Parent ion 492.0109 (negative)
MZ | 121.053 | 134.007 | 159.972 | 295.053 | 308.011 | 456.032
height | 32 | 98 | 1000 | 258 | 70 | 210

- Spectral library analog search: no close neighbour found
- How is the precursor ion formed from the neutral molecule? [M+Cl]-
- Which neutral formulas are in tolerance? C15H10F3N7O5S (-0.3 ppm), C22H17Cl2N3O2S (-0.8 ppm), C11H14Cl2FN9O6 (-2.9 ppm), C22H13F2NO6S (-3.6 ppm); 189 CHNOPSFCl formulas within 5 ppm
- What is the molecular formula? C22H17Cl2N3O2S
- Which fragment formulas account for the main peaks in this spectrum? 159.972 C6H4Cl2N-, 134.007 C7H4NS-
- Identity: diflapolin
- Elucidated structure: Cc1cc(OCc2nc3ccccc3s2)ccc1NC(=O)Nc1ccc(Cl)c(Cl)c1
- MS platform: Orbitrap ID-X
- Collision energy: NCE 20
